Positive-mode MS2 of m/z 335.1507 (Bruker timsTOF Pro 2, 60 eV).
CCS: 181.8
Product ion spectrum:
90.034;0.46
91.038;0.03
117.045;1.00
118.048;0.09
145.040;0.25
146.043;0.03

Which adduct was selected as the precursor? [M+H]+. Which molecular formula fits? C19H18N4O2. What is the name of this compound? N-methyl-N-(2-oxo-1-phenylpyrrolidin-3-yl)-1H-indazole-4-carboxamide. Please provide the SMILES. CN(C(=O)c1cccc2[nH]ncc12)C1CCN(c2ccccc2)C1=O.
